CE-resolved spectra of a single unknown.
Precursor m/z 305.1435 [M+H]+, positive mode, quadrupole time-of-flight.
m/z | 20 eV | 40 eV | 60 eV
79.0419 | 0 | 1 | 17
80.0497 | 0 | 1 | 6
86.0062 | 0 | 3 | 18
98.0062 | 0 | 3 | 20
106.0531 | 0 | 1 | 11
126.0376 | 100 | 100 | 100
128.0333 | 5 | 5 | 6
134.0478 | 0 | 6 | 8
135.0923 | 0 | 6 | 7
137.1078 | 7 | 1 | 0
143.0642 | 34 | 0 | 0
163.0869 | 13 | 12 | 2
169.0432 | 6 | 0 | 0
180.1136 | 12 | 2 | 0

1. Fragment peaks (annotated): 180.1136 C9H14N3O+; 163.0869 C9H11N2O+; 143.0642 C6H11N2S+; 126.0376 C6H8NS+; 106.0531 C6H6N2+; 86.0062 C3H4NS+; 79.0419 C5H5N+
2. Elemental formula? C15H20N4OS
3. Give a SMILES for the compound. CCC(NC(=O)NC(C)(C)c1nccs1)c1ccncc1
